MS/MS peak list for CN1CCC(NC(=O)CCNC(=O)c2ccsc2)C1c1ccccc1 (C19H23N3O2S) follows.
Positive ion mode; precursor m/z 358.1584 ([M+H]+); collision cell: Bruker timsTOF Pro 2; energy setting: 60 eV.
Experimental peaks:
low abundance (0-5%)	118.0683 / 145.0887 [C10H11N+] / 144.0809 [C10H10N+] / 146.0959 [C10H12N+] / 143.0729 [C10H9N+]
less abundant (5-30%)	160.1126 [C11H14N+] / 117.0701 [C9H9+] / 129.0699 [C10H9+] / 115.0544 [C9H7+] / 134.0969 [C9H12N+] / 91.0541 [C7H7+] / 158.0969 [C11H12N+] / 82.9948 [C4H3S+] / 128.0626 [C10H8+]
abundant (30-100%)	110.9901 [C5H3OS+]
